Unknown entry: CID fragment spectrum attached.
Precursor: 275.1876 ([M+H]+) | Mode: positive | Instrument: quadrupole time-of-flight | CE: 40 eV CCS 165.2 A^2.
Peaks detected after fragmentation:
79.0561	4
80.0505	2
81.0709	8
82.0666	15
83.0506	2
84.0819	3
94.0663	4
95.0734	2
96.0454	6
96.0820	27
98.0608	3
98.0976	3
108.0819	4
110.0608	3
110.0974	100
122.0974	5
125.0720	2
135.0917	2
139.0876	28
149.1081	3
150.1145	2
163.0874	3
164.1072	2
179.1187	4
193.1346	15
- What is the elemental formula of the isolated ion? C15H23N4O+
- Assign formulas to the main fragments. 139.0876 C7H11N2O+, 110.0974 C7H12N+, 96.0820 C6H10N+
- Lost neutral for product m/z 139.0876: C8H12N2
- Formula: C15H22N4O
- Name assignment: 1-[(5-methyl-1,2-oxazol-3-yl)methyl]-2-[(4-methyl-1H-pyrazol-1-yl)methyl]piperidine
- Structure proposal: n1cc(C)cn1CC1CCCCN1Cc1cc(C)on1
